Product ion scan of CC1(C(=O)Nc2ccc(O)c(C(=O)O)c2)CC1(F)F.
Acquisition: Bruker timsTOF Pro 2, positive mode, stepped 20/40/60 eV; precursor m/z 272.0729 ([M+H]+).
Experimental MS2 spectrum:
- BIG PEAKS (> 30 %): 234.0569, 206.0618, 224.0723 [C11H11FNO3+], 254.0628 [C12H10F2NO3+], 272.0729 [C12H12F2NO4+]
- MID-SIZE PEAKS (5–30 %): 186.0549 [C11H8NO2+], 91.0360 [C4H5F2+], 130.0659, 172.0398 [C10H6NO2+], 204.0659 [C11H10NO3+], 222.0763 [C11H12NO4+], 146.0246, 135.0487 [C5H7F2NO+], 252.0674 [C12H11FNO4+], 103.0546, 118.0291 [C7H4NO+]
